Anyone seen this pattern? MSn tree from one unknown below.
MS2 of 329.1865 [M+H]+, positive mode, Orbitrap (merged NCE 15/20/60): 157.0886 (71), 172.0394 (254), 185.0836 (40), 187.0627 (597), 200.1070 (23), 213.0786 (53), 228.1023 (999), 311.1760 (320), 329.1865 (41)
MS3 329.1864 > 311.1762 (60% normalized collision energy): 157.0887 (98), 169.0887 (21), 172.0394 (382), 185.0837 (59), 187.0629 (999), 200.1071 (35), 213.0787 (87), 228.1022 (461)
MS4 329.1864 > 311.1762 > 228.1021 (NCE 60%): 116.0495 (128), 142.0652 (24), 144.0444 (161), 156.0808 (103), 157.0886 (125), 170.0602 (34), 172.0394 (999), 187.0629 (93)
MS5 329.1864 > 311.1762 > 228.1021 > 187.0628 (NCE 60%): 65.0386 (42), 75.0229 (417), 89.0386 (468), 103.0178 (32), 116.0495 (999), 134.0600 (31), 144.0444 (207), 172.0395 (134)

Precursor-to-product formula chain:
C19H25N2O3+ -(H2O)-> C19H23N2O2+ -(C5H9N)-> C14H14NO2+ -(C3H5)-> C11H9NO2+
Formula: C19H24N2O3
Any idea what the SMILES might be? COc1ccc2c(c1)c(C(=O)NCC(O)C1CC1)c(C)n2C1CC1
